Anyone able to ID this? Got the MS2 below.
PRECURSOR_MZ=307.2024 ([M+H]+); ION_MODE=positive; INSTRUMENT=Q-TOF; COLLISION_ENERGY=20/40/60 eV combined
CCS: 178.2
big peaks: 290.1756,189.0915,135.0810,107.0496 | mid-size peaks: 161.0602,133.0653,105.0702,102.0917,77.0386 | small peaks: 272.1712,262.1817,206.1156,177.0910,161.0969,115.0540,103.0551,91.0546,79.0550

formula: C17H26N2O3
smiles: CCOc1ccc(CC(CNC(=O)C(C)(C)C)C(N)=O)cc1
name: 3-(2,2-dimethylpropanamido)-2-[(4-ethoxyphenyl)methyl]propanamide
